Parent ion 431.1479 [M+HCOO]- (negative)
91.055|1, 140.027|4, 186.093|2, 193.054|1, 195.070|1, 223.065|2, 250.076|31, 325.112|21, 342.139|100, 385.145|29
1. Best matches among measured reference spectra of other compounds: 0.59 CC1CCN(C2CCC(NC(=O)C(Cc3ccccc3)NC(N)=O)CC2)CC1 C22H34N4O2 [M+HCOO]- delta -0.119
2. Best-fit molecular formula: C20H23ClN4O2
3. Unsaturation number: 11
4. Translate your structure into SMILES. NC(=O)NC(Cc1ccccc1)C(=O)NC1CCN(c2ccc(Cl)cc2)C1
5. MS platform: Bruker timsTOF Pro 2
6. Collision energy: stepped 20/40/60 eV
7. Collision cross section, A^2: 202.5
